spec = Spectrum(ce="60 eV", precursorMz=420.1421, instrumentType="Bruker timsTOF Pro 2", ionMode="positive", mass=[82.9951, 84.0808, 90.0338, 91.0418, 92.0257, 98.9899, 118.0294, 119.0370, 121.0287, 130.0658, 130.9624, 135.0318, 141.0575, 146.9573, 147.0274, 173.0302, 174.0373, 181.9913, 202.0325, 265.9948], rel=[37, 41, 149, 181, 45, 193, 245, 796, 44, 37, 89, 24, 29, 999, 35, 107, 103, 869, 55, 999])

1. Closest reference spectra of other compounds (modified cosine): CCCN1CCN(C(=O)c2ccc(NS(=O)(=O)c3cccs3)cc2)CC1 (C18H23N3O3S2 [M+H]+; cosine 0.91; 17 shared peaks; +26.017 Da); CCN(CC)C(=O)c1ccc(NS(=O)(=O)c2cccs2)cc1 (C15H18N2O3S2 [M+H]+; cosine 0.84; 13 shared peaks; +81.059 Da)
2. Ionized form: [M+H]+
3. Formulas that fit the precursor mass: C20H22F5NOS (+1.4 ppm), C23H16F3N5 (-2.3 ppm), C20H25N3O3S2 (+2.6 ppm), C16H23ClFN5O5 (-5.6 ppm), C15H30ClNO8S (-7.7 ppm); 175 CHNOPSFCl formulas within 10 ppm
4. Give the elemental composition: C20H25N3O3S2
5. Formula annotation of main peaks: 265.9948 C11H8NO3S2+; 181.9913 C7H4NO3S+; 146.9573 C4H3O2S2+; 119.0370 C7H5NO+; 118.0294 C7H4NO+
6. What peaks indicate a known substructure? 84.0808 = tetrahydropyridinium (piperidine type)
7. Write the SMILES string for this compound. O=C(c1ccc(NS(=O)(=O)c2cccs2)cc1)N1CCC(N2CCCC2)CC1
